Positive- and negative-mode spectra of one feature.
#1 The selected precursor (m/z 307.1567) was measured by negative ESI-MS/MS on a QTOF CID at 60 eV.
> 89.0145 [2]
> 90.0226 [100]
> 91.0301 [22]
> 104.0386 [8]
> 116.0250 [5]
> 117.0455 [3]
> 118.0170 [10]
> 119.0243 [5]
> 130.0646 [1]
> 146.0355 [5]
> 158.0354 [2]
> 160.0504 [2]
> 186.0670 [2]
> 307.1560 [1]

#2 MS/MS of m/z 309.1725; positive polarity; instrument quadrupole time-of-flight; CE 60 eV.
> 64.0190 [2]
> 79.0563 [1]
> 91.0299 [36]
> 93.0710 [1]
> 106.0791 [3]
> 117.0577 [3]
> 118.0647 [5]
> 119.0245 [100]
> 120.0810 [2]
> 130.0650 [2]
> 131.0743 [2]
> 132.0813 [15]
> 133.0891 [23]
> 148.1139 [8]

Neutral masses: 308.1640 from 307.1567 as [M-H]-, 308.1652 from 309.1725 as [M+H]+.
Formula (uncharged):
C18H20N4O
Assign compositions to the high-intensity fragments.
from the [M-H]- precursor, 146.0355 C7H4N3O-; 118.0170 C6H2N2O-; 104.0386 C6H4N2-; 91.0301 C5H3N2-; 90.0226 C5H2N2-
Molecular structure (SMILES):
Cc1cccc(N2CCN(C(=O)c3c[nH]c(C#N)c3)CC2)c1C
